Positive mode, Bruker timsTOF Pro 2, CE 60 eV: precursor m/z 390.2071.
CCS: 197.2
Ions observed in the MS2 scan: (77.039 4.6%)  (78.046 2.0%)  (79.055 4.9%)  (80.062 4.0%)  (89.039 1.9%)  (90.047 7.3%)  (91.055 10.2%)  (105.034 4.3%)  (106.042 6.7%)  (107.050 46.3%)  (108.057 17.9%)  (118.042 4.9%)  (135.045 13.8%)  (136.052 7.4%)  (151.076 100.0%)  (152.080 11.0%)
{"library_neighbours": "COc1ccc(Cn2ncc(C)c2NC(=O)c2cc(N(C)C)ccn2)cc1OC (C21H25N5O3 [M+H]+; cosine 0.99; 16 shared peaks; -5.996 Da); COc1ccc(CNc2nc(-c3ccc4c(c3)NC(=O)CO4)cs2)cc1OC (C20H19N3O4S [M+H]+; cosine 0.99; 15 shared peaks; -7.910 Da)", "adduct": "[M+H]+", "candidate_formulas": "C12H26F3N7O4 (0.0 ppm), C25H27NO3 (+1.9 ppm), C15H34ClFN3O3P (-3.1 ppm), C12H29F2N7O3S (-5.8 ppm), C14H33Cl2N5O3 (+9.7 ppm); 68 CHNOPSFCl formulas within 10 ppm", "formula": "C25H27NO3", "fragments": "151.076 C9H11O2+; 136.052 C8H8O2+; 135.045 C8H7O2+; 107.050 C7H7O+; 91.055 C7H7+", "groups": "amide; methoxy; benzene ring", "smiles": "COc1ccc(CN(C)C(=O)CC(c2ccccc2)c2ccccc2)cc1OC"}
